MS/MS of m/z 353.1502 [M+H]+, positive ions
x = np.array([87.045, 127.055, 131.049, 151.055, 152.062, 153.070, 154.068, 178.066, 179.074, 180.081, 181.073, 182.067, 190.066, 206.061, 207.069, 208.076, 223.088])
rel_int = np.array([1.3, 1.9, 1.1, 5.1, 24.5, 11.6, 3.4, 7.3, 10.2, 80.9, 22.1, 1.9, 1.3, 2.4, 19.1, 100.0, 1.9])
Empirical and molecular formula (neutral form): C20H20N2O4
Deduced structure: O=C(CC1OCCCO1)NC(c1cccnc1)c1cc2ccccc2o1
Instrument: Bruker timsTOF Pro 2
CE: 60 eV
Collision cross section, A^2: 188.2
